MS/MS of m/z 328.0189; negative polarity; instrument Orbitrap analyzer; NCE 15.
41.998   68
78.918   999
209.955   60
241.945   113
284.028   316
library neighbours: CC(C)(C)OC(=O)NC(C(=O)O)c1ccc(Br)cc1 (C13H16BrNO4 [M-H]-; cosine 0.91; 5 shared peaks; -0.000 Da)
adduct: [M-H]-
formula: C13H16BrNO4
fragments: 241.945 C8H5BrNO3-; 41.998 CNO-
diagnostic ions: 41.998 = cyanate
rdbe: 6
smiles: CC(C)(C)OC(=O)NC(C(=O)O)c1ccccc1Br
